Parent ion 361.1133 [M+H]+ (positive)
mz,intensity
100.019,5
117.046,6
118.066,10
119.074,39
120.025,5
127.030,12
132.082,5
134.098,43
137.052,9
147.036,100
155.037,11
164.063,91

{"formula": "C17H17FN4O2S", "fragments": "164.063 C8H7FN3+; 147.036 C8H4FN2+", "smiles": "CNS(=O)(=O)c1ccc(C(C)Nc2ncnc3c(F)cccc23)cc1", "instrument": "Bruker timsTOF Pro 2", "collision_energy": "60 eV", "ccs": "190.4"}
